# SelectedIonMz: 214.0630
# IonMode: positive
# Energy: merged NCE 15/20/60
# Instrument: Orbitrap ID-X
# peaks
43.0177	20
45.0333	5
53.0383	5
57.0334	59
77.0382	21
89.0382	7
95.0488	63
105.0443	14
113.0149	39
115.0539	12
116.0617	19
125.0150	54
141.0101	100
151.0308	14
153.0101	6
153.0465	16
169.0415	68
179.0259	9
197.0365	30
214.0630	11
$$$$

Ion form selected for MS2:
[M+H]+
Exact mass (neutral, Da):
213.0557
Chemical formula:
C10H12ClNO2
Substructure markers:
125.0150 = chlorobenzyl; 77.0382 = phenyl
Structure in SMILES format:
NC(CC)(C(=O)O)c1cccc(Cl)c1
